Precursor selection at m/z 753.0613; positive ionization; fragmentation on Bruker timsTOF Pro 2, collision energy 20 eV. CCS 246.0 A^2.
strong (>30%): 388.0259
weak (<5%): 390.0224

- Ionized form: [2M+Na]+
- Formula: C14H14F3NO3S2
